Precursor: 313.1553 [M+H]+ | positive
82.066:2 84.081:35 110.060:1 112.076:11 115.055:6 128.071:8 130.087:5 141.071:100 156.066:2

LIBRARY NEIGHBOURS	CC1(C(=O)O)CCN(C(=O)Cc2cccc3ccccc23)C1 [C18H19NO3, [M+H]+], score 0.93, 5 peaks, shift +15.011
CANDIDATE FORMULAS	C18H20N2O3 (+2.0 ppm), C12H22F2N2O5 (-5.3 ppm), C13H29ClN2S2 (+6.3 ppm), C15H24N2O3S (-8.8 ppm); 37 CHNOPSFCl formulas within 10 ppm
FORMULA	C18H20N2O3
FRAGMENTS	141.071 C11H9+, 130.087 C6H12NO2+, 128.071 C6H10NO2+, 112.076 C6H10NO+, 84.081 C5H10N+
GROUPS	carboxylic acid; urea; benzene ring; pyrrolidine
SMILES	CC1(C(=O)O)CCN(C(=O)NCc2ccc3ccccc3c2)C1
INSTRUMENT	Bruker timsTOF Pro 2
COLLISION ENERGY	40 eV
CCS	176.7
